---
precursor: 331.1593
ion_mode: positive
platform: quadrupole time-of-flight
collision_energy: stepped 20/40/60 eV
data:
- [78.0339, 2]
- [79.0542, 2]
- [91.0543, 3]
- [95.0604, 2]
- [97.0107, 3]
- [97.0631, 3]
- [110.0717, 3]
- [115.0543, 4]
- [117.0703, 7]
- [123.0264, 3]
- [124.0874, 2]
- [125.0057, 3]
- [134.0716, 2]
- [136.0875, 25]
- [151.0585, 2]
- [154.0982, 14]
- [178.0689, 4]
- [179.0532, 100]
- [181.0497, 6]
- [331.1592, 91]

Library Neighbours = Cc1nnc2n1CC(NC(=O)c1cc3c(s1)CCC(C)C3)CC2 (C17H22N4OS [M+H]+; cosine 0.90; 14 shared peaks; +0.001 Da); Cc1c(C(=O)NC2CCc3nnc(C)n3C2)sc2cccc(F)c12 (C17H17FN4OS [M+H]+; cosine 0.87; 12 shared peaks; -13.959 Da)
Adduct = [M+H]+
Formula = C17H22N4OS
Smiles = Cc1nnc2n1CC(NC(=O)c1cc3c(s1)CCCCC3)CC2
